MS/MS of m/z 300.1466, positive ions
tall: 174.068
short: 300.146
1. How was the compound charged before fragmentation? [M+H]+
2. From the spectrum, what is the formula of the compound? C15H17N5O2
3. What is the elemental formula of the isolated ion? C15H18N5O2+
4. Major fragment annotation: 174.068 C9H8N3O+
5. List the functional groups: amide; pyrazole
6. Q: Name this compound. N,1-dimethyl-N-[(5-methyl-1,2-oxazol-3-yl)methyl]-5-(1H-pyrrol-1-yl)-1H-pyrazole-4-carboxamide
7. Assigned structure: n1(-c2c(C(=O)N(C)Cc3cc(C)on3)cnn2C)cccc1
8. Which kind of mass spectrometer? Bruker timsTOF Pro 2
9. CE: 20 eV
